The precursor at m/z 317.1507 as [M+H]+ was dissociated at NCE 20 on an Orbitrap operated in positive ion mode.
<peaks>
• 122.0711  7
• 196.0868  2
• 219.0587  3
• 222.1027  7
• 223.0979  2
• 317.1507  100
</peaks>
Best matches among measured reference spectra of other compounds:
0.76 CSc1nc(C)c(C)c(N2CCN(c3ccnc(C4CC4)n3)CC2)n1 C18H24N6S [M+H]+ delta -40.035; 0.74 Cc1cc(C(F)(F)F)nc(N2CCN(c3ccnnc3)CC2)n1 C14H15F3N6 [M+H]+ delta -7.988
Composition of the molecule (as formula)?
C18H16N6
Key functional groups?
nitrile; benzene ring; pyridine; piperazine; pyrimidine
Any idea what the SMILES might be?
N#Cc1cc2ccccc2nc1N1CCN(c2ccncn2)CC1
